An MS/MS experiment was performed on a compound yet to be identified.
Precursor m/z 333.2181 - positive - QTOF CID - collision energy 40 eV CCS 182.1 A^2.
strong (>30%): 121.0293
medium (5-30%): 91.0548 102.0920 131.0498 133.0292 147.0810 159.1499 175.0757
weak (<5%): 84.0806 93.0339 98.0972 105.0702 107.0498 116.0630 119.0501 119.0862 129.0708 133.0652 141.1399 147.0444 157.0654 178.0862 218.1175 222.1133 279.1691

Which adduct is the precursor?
[M+H]+
Neutral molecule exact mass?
332.2100
Parent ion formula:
C19H29N2O3+
Major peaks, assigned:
159.1499 C8H19N2O+, 147.0810 C10H11O+, 121.0293 C7H5O2+
What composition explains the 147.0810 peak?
C10H11O+
Q: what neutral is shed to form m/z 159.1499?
C11H10O2
Give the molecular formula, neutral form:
C19H28N2O3
Hydrogen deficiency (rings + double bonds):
7
What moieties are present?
amide, alcohol, tertiary amine, benzene ring, piperazine
Q: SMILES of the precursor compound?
CC1CN(C(=O)c2ccccc2OC2CCC2)CC(C)N1CCO
